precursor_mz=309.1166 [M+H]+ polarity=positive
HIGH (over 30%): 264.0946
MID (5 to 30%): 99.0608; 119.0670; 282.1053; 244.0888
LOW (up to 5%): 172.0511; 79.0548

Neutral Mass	308.1085
Candidate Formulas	C13H21FO5S (-0.2 ppm), C17H16N4S (-0.8 ppm), C14H14F2N4O2 (+2.7 ppm), C12H20O9 (-4.6 ppm); 44 CHNOPSFCl formulas within 10 ppm
Formula	C14H14F2N4O2
Fragments	264.0946 C13H12F2N3O+, 119.0670 C6H9F2+, 99.0608 C6H8F+
Neutral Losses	CH3NO (formamide (or NH3 + CO)) to 264.0946
Smiles	NC(=O)c1ccc(-c2noc(C3CCC(F)(F)CC3)n2)cn1
Instrument	Bruker timsTOF Pro 2
Collision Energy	40 eV
Ccs	174.8
